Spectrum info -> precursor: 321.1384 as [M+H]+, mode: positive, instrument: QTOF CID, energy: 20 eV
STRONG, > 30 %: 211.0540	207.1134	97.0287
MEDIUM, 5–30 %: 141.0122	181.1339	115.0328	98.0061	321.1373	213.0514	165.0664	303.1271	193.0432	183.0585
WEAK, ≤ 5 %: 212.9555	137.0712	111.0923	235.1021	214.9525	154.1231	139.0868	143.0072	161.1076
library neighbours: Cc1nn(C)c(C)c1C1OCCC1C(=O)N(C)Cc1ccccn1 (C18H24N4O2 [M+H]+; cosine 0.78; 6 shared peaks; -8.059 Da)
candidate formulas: C15H17F5N2 (-0.2 ppm), C15H20N4O2S (+1.3 ppm), C12H24ClF3N2S (+3.3 ppm), C11H22F2O8 (+8.9 ppm), C19H22ClFO (-10.0 ppm); 49 CHNOPSFCl formulas within 10 ppm
formula: C15H20N4O2S
precursor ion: C15H21N4O2S+
smiles: CC(C)n1cc(C2OCCC2C(=O)NCc2nccs2)cn1
